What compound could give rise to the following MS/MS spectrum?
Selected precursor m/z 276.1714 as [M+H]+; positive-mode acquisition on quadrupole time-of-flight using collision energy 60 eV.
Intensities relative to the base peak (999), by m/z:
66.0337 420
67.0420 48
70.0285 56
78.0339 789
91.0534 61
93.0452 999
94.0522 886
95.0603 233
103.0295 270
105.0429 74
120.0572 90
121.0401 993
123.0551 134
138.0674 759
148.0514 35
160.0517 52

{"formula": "C15H21N3O2", "groups": "amide; pyridine", "name": "N-(cyclopropylmethyl)-6-(2,2-dimethylpropanamido)pyridine-3-carboxamide", "smiles": "CC(C)(C)C(=O)Nc1ccc(C(=O)NCC2CC2)cn1"}
